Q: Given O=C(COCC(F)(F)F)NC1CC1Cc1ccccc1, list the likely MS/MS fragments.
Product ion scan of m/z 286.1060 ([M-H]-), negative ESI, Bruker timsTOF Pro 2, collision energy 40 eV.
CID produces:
strong (>30%): 79.0005 116.0146
medium (5-30%): 68.9962 107.0376 136.0189 144.0806 171.0793 198.0936
CCS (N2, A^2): 164.7
